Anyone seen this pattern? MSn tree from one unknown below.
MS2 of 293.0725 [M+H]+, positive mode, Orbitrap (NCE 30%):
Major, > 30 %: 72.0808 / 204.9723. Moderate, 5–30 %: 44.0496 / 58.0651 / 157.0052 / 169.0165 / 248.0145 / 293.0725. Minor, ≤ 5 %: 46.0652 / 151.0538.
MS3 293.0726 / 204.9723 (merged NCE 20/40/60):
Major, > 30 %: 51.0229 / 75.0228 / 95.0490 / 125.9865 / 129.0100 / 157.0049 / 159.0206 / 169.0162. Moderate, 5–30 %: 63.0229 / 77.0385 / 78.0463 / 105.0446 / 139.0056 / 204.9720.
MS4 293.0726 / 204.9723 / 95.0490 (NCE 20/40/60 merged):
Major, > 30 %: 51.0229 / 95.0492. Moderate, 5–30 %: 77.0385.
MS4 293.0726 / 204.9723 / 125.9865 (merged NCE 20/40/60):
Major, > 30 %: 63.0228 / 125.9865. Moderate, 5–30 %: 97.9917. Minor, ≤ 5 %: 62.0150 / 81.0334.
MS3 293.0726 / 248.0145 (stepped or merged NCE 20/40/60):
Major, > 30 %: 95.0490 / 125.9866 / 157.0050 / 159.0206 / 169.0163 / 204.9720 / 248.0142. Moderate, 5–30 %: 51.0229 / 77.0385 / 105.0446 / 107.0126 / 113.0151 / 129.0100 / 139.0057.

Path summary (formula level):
C11H18ClN2O3S+, minus C4H12N2 gives C7H6ClO3S+, minus CH3O2S gives C6H3ClO+
C11H18ClN2O3S+, minus C2H7N gives C9H11ClNO3S+
1. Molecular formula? C11H17ClN2O3S
2. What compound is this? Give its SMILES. CCNCCNS(=O)(=O)c1ccc(OC)c(Cl)c1
